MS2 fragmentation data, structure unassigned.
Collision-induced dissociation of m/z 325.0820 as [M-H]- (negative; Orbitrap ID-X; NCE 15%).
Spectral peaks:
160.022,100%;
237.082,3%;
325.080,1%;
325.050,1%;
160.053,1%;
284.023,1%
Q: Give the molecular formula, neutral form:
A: C18H15FN2OS
Q: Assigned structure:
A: O=C(CCSc1ccc2ccccc2n1)Nc1ccc(F)cc1
